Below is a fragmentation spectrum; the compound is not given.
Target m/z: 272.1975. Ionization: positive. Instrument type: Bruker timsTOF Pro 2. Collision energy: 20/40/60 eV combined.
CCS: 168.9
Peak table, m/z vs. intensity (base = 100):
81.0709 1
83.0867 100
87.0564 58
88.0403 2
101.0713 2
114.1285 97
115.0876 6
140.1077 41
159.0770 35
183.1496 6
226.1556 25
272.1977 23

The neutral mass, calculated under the [M+H]+ assumption, is 272.1975 - 1.0073 = 271.1902 Da.
Neutral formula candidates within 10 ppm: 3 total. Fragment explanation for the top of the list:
C13H25N3O3 +2.3 ppm, 100%
C11H22FN7 -6.8 ppm, 55%
C13H25F4N -7.7 ppm, 26%
Note: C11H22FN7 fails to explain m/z 87.0564, but C13H25N3O3 accounts for it as C3H7N2O+.
C13H25N3O3 (+2.3 ppm, RDBE 3) gives the best fit to the product ions.
Can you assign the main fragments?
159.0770 C6H11N2O3+, loss of C7H15N
140.1077 C8H14NO+, loss of C5H12N2O2
114.1285 C7H16N+, loss of C6H10N2O3
87.0564 C3H7N2O+, loss of C10H19NO2
83.0867 C6H11+, loss of C7H15N3O3
The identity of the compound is CCOC(=O)NCCNC(=O)N(C)CC1CCCC1, formula C13H25N3O3.
